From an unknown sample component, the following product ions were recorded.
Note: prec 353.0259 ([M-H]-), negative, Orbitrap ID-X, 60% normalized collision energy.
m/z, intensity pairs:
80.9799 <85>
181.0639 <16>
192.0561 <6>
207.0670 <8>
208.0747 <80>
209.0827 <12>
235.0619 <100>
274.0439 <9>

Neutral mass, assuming [M-H]-: 353.0259 + 1.0073 = 354.0332 Da.
Accurate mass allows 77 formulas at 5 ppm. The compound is C17H11ClN4OS (-2.9 ppm, 14 rings plus double bonds).
Fragments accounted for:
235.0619 C13H7N4O-, loss of C4H3ClS
209.0827 C12H9N4-, loss of C5HClOS
208.0747 C12H8N4-, loss of C5H2ClOS
207.0670 C12H7N4-, loss of C5H3ClOS
192.0561 C12H6N3-, loss of C5H4ClNOS
80.9799 C4HS-, loss of C13H9ClN4O
Taken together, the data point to O=C(Nc1ccc(-c2nc3ccncc3[nH]2)cc1)c1csc(Cl)c1 (C17H11ClN4OS).
